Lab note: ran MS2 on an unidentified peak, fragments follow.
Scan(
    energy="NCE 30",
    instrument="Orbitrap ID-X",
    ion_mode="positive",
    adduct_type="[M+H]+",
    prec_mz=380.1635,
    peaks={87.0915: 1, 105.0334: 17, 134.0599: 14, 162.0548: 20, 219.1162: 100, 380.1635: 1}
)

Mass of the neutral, [M+H]+ basis: 380.1635 - 1.0073 = 379.1562 Da
Mass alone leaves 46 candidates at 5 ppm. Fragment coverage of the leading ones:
C13H23ClF5N5 0.0 ppm, 100%
C21H22ClN5 -0.4 ppm, 100%
C18H25N3O4S -0.9 ppm, 100%
Product-ion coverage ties C18H25N3O4S with C21H22ClN5; formula assigned as C18H25N3O4S (-0.9 ppm, RDBE 8).
Here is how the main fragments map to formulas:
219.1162 C9H19N2O2S+, loss of C9H7NO2
162.0548 C9H8NO2+, loss of C9H18N2O2S
134.0599 C8H8NO+, loss of C10H18N2O3S
105.0334 C7H5O+, loss of C11H21N3O3S; benzoyl
Fragments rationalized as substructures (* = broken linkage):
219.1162 *N1CCN(C2CCS(=O)(=O)CC2)CC1
162.0548 *C(=O)CNC(=O)c1ccccc1
134.0599 *CNC(=O)c1ccccc1
105.0334 *C(=O)c1ccccc1
Structure: O=C(NCC(=O)N1CCN(C2CCS(=O)(=O)CC2)CC1)c1ccccc1 (C18H25N3O4S).
